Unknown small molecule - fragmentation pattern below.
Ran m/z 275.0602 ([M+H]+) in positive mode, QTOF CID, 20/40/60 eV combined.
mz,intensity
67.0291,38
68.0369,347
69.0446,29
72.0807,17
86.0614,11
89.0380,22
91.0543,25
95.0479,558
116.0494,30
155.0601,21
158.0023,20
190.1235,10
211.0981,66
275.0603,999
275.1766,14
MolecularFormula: C12H10N4O2S. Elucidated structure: Cc1cc(C#N)ccc1S(=O)(=O)Nc1cnccn1.
